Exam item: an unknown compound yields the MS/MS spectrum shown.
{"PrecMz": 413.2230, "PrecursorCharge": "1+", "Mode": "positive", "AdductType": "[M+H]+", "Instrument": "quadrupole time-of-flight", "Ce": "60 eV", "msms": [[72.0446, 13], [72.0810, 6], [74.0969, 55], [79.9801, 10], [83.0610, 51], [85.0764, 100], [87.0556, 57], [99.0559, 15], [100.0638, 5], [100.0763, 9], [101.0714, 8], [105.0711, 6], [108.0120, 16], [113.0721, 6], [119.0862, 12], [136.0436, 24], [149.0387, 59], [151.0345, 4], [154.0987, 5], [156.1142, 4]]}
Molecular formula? C19H32N4O4S. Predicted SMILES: CCN(CC)S(=O)(=O)N1CCN(C(=O)NCCOc2ccc(C)cc2C)CC1. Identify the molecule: 4-(diethylsulfamoyl)-N-[2-(2,4-dimethylphenoxy)ethyl]piperazine-1-carboxamide.
